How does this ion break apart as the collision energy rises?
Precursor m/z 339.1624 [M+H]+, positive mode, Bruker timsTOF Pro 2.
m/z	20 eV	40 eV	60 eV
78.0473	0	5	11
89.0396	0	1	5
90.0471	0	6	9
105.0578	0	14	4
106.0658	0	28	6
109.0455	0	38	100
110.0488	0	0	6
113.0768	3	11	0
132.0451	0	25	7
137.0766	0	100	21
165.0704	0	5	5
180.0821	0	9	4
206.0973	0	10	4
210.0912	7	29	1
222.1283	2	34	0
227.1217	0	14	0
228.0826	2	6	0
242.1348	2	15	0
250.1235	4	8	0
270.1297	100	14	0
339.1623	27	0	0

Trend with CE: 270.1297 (C17H17FNO+) dominant early, 109.0455 (C7H6F+) dominant late.
formula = C19H19FN4O
smiles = c1(Cn2cncn2)cccc(NC(=O)C(C)(C)c2ccccc2F)c1
